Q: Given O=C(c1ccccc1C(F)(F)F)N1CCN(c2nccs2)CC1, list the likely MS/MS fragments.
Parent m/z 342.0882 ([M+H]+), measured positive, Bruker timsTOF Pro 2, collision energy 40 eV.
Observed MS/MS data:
145.0266 185
153.0486 36
173.0216 999
CCS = 171.6
